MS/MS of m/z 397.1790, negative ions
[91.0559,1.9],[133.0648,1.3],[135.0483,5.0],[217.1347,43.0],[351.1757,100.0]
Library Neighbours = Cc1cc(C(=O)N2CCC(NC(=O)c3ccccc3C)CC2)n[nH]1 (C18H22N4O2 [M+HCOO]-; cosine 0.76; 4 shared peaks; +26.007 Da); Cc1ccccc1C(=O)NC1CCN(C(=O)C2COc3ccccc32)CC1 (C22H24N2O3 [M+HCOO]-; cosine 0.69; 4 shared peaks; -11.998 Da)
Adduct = [M+HCOO]-
Neutral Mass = 352.1821
Candidate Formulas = C18H28N2O3S (-3.6 ppm), C18H25F5O (-5.0 ppm), C9H24F4N8S (+7.7 ppm), C13H28N4O5S (+7.8 ppm), C16H24F4N2O2 (+9.7 ppm); 48 CHNOPSFCl formulas within 10 ppm
Formula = C18H28N2O3S
Neutral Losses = CH2O2 (formic acid from the adduct) to 351.1757
Smiles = Cc1ccccc1C(=O)NC1CCN(S(=O)(=O)CC(C)(C)C)CC1
Instrument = Bruker timsTOF Pro 2
Collision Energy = 20/40/60 eV combined
Ccs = 194.1
